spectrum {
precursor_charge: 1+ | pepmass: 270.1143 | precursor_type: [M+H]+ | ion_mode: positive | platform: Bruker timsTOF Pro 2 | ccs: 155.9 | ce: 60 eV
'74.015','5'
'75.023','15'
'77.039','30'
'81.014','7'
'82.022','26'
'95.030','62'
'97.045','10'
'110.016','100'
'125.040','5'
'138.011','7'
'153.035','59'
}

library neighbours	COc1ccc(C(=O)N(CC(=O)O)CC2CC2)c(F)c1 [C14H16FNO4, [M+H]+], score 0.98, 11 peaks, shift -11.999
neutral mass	269.1063
candidate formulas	C13H16FNO4 (+2.6 ppm), C9H21ClN3O2P (+3.8 ppm), C11H21F2NS2 (-4.9 ppm), C11H16ClN5O (+10.0 ppm); 20 CHNOPSFCl formulas within 10 ppm
formula	C13H16FNO4
fragments	153.035 C8H6FO2+, 138.011 C7H3FO2+, 110.016 C6H3FO+, 97.045 C6H6F+, 95.030 C6H4F+, 82.022 C5H3F+, 77.039 C6H5+, 75.023 C6H3+
diagnostic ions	77.039 = phenyl
smiles	COc1ccc(C(=O)NC(C)C(C)C(=O)O)c(F)c1
